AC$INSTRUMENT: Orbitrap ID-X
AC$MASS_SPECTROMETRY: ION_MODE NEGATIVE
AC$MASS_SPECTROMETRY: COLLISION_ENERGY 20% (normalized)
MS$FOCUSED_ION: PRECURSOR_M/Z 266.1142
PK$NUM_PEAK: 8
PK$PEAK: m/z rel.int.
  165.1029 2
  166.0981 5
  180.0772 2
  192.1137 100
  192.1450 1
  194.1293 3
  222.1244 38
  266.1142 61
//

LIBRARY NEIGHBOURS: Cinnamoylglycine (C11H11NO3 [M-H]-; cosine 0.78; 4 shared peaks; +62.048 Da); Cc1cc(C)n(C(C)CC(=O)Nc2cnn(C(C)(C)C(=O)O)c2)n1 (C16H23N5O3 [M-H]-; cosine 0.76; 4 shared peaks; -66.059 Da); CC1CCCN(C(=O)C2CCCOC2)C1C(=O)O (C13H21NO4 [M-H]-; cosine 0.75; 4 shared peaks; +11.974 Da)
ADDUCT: [M-H]-
CANDIDATE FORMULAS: C10H19F2N3OS (-0.8 ppm), C7H18ClN7O2 (+1.6 ppm), C12H17N3O4 (-1.6 ppm), C12H23ClFNS (-3.4 ppm); 6 CHNOPSFCl formulas within 5 ppm
FORMULA: C12H17N3O4
PRECURSOR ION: C12H16N3O4-
FRAGMENTS: 222.1244 C11H16N3O2-; 192.1137 C10H14N3O-; 166.0981 C8H12N3O-
SMILES: CCCN(CC(=O)O)C(=O)c1cnc2n1CCOC2
